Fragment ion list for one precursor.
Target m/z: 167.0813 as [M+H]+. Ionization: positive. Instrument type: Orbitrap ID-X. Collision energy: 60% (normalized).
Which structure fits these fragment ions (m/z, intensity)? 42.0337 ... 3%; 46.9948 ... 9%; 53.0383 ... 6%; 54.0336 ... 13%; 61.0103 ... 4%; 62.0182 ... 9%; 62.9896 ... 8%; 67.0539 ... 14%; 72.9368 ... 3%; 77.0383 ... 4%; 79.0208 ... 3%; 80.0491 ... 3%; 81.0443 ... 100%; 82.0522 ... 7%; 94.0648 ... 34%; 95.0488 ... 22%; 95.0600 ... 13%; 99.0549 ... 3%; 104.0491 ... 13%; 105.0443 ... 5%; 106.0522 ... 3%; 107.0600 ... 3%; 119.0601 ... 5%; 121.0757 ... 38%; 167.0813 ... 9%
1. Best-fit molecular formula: C8H10N2O2
2. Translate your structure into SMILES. O=C(O)C1CCn2cncc2C1
